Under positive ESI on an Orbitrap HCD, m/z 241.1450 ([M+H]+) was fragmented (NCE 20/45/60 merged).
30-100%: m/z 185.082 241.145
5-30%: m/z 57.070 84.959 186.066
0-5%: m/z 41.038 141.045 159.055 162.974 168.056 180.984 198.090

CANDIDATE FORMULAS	C14H16N4 (+0.9 ppm), C10H21FO5 (+1.8 ppm), C6H20N6O2S (+3.7 ppm), C11H17FN4O (-3.8 ppm)
FORMULA	C14H16N4
PRECURSOR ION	C14H17N4+
GROUPS	benzene ring; pyridine; imidazole
NAME	Imiquimod
SMILES	C(C)(C)Cn1cnc2c(N)nc3ccccc3c21
